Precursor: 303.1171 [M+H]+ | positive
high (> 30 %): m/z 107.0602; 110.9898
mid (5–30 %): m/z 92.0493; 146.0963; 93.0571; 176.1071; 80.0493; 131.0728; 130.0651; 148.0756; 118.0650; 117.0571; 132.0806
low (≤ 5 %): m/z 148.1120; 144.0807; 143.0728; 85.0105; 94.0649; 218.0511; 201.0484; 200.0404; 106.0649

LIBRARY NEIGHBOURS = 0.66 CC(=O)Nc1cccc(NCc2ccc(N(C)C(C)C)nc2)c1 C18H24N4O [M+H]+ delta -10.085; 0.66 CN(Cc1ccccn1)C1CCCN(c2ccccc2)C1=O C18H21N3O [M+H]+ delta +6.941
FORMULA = C16H18N2O2S
PRECURSOR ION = C16H19N2O2S+
SMILES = O=C(NC(c1cccnc1)C1CCOCC1)c1ccsc1
INSTRUMENT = Orbitrap ID-X
COLLISION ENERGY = NCE 60
